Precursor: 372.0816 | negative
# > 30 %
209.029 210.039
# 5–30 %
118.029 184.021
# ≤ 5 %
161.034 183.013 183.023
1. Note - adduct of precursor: [M-H]-
2. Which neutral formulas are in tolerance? C11H20ClN3O9 (+0.2 ppm), C21H15N3O2S (+1.0 ppm), C11H21F5NO3PS (-3.0 ppm); 131 CHNOPSFCl formulas within 10 ppm
3. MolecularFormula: C21H15N3O2S
4. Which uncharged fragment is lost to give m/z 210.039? C8H6N2O2
5. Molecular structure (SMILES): NC(=O)c1ccc(NC(=O)c2cc(-c3cccs3)nc3ccccc23)cc1
6. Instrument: Bruker timsTOF Pro 2
7. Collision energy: 60 eV
8. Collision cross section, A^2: 195.7
